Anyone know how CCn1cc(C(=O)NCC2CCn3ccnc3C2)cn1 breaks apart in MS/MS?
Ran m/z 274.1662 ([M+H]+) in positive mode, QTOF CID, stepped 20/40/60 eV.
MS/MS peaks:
0-5%: m/z 81.045 [C4H5N2+] / 106.053 [C6H6N2+] / 107.060 [C6H7N2+] / 120.068 [C7H8N2+] / 178.098 [C9H12N3O+] / 201.113
5-30%: m/z 119.061 [C7H7N2+] / 121.076 [C7H9N2+] / 135.092 [C8H11N2+] / 256.156 [C14H18N5+]
30-100%: m/z 95.024 [C4H3N2O+] / 123.056 [C6H7N2O+] / 274.167 [C14H20N5O+]
